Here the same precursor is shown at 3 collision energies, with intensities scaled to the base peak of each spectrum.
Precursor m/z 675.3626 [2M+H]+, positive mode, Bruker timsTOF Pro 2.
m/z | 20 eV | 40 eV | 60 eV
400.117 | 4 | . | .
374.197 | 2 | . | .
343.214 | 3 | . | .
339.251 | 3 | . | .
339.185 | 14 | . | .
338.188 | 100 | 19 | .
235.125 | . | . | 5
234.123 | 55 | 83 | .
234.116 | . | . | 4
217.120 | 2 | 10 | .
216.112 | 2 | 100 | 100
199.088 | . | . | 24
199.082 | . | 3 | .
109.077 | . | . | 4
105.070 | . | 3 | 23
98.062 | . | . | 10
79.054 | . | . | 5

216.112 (C12H14N3O+) becomes the base peak at high energy, while 338.188 (C20H24N3O2+) holds that role at low energy.
1. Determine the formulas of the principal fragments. 338.188 C20H24N3O2+, 234.123 C12H16N3O2+, 216.112 C12H14N3O+, 199.088 C12H11N2O+, 105.070 C8H9+, 98.062 C5H8NO+
2. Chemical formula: C20H23N3O2
3. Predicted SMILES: CC(Nc1ccccc1NC(=O)C1CCCC(=O)N1)c1ccccc1
